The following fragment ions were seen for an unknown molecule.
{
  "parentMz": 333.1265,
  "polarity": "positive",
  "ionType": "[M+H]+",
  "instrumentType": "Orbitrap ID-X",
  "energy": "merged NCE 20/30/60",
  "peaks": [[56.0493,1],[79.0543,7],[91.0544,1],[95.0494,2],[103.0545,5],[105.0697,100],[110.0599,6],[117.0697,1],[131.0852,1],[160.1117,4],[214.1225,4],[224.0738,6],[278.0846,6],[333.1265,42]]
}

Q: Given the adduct [M+H]+, what is the neutral mass? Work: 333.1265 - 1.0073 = 332.1192 Da.
Formula: C17H20N2O3S, -0.7 ppm, RDBE 9 (one of 37 candidates at 5 ppm).
Candidate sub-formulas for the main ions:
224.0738 C11H14NO2S+, loss of C6H7NO
110.0599 C6H8NO+, loss of C11H13NO2S
105.0697 C8H9+, loss of C9H12N2O3S
103.0545 C8H7+, loss of C9H14N2O3S
79.0543 C6H7+, loss of C11H14N2O3S
Structural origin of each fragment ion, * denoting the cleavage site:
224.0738 *C1CN(S(=O)(=O)CCc2ccccc2)C1
110.0599 *Oc1ccnc(C)c1
105.0697 *CCc1ccccc1
103.0545 *CCc1ccccc1
Hence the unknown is Cc1cc(OC2CN(S(=O)(=O)CCc3ccccc3)C2)ccn1, corresponding to C17H20N2O3S.
